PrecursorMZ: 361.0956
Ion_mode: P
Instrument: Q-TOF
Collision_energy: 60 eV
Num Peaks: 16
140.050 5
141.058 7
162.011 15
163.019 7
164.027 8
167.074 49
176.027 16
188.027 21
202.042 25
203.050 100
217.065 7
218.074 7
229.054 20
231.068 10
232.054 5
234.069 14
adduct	[M+H]+
formula	C18H17ClN2O4
name	4-(6-chloro-2-cyclopropylquinoline-4-carbonyl)morpholine-2-carboxylic acid
smiles	c1(C2CC2)cc(C(=O)N2CCOC(C(=O)O)C2)c2cc(Cl)ccc2n1
